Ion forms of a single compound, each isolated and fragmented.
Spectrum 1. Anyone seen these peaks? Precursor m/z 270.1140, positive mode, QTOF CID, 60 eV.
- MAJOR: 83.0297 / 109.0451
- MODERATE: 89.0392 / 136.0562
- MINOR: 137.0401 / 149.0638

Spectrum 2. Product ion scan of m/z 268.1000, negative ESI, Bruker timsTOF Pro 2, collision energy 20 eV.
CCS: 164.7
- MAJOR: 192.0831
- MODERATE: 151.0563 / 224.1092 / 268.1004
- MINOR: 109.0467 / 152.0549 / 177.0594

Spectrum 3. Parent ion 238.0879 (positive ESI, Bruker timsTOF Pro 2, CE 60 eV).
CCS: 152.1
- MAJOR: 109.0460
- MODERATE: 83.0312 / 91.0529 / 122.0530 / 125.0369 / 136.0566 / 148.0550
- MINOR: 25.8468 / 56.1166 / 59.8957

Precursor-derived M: 269.1067 from 270.1140 as [M+H]+; 269.1073 from 268.1000 as [M-H]-; 269.1068 from 238.0879 as [M+H-CH3OH]+.
- What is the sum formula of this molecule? C13H16FNO4
- Assign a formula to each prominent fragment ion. from the [M+H]+ precursor, 137.0401 C8H6FO+; 136.0562 C8H7FN+; 109.0451 C7H6F+
- Connectivity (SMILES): COCC(C)(NC(=O)c1cc(C)cc(F)c1)C(=O)O
